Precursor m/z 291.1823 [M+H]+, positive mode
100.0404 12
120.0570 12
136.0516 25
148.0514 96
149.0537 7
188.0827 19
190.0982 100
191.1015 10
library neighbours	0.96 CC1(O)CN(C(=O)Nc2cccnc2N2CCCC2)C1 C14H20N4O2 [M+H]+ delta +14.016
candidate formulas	C15H22N4O2 (+2.6 ppm), C13H27N2O3P (-3.1 ppm), C8H19FN10O (+7.9 ppm), C12H26N4O2S (-9.0 ppm); 12 CHNOPSFCl formulas within 10 ppm
formula	C15H22N4O2
fragments	190.0982 C10H12N3O+, 188.0827 C10H10N3O+, 148.0514 C7H6N3O+, 136.0516 C6H6N3O+, 100.0404 C4H6NO2+
groups	methoxy; urea; pyridine; pyrrolidine
smiles	COC1CCN(C(=O)Nc2cccnc2N2CCCC2)C1
instrument	Bruker timsTOF Pro 2
collision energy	40 eV
ccs	169.6
